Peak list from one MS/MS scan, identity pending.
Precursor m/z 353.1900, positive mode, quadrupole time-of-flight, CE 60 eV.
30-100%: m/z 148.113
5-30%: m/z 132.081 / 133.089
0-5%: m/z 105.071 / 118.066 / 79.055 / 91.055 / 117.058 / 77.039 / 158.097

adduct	[M+H]+
formula	C18H28N2O3S
smiles	Cc1ccc(C)c(N2CCN(S(=O)(=O)CC3CCOCC3)CC2)c1
